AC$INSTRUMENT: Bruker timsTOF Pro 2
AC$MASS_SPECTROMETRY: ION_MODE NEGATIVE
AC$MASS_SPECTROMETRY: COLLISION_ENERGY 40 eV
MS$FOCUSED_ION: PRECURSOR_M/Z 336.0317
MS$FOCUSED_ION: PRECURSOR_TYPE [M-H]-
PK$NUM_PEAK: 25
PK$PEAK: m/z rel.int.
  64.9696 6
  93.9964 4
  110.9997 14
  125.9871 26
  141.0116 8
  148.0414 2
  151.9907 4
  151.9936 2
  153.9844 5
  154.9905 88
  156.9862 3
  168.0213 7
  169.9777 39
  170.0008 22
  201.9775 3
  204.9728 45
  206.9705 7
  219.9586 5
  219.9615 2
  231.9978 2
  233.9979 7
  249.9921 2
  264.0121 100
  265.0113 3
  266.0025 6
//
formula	C12H16ClNO6S
fragments	264.0121 C9H11ClNO4S-, 204.9728 C7H6ClO3S-, 154.9905 C7H4ClO2-, 141.0116 C7H6ClO-, 110.9997 C6H4Cl-, 93.9964 CH4NO2S-, 64.9696 HO2S-
smiles	COc1cc(OC)c(S(=O)(=O)N(C)CCC(=O)O)cc1Cl
